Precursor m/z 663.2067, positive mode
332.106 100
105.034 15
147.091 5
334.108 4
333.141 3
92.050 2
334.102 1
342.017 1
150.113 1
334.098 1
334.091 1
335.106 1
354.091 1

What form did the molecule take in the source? [2M+H]+. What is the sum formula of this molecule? C16H17N3O3S. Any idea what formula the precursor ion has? C32H35N6O6S2+. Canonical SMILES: O=C(c1ccccc1)N1CC(S(=O)(=O)NCc2cccnc2)C1. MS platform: Bruker timsTOF Pro 2. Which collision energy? 40 eV. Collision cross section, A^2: 239.9.
